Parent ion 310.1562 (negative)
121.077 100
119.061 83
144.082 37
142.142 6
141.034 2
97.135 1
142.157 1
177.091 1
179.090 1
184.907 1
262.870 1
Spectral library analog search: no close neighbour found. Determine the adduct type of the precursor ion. [M-H]-. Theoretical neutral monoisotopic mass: 311.1634. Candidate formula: C18H21N3O2. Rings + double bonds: 10. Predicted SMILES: [nH]1nc2c(c1C(=O)N1CCc3ccccc3C1CO)CCCC2. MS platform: Bruker timsTOF Pro 2. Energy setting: 60 eV. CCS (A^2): 190.3.
